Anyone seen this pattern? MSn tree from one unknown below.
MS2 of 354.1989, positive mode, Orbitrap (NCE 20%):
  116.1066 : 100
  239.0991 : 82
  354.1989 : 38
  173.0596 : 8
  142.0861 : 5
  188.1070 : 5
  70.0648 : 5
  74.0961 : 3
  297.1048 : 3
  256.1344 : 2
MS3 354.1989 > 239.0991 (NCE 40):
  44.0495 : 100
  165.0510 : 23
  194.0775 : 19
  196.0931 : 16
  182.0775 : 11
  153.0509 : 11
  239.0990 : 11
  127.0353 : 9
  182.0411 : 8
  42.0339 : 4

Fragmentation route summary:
C18H26F2N3O2+ -(C6H13NO)-> C12H13F2N2O+
{"adduct": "[M+H]+", "formula": "C18H25F2N3O2", "smiles": "COCC1CCN(C(=O)NC2CCN(C)C2c2ccc(F)c(F)c2)C1", "name": "N-[2-(3,4-difluorophenyl)-1-methylpyrrolidin-3-yl]-3-(methoxymethyl)pyrrolidine-1-carboxamide"}
